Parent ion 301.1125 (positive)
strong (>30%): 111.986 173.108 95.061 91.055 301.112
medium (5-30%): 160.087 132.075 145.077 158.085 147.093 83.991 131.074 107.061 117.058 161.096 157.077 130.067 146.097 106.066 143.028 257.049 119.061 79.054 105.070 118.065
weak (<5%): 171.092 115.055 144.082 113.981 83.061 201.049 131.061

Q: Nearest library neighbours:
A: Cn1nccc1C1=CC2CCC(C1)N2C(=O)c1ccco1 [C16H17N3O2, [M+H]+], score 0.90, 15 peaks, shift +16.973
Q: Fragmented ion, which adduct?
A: [M+H]+
Q: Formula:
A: C15H16N4OS
Q: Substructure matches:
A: amide; pyrrolidine; pyrazole
Q: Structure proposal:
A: Cn1nccc1C1=CC2CCC(C1)N2C(=O)c1ccsn1
Q: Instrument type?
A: Bruker timsTOF Pro 2
Q: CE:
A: 40 eV
Q: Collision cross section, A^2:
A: 171.2
